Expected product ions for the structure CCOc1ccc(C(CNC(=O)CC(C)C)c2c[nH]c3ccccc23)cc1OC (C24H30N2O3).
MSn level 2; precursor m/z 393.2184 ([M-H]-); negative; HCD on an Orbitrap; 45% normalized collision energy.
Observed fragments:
> 30 %: [250.086 / 235.062 / 100.076]
5–30 %: [236.070 / 41.998]
≤ 5 %: [251.093]
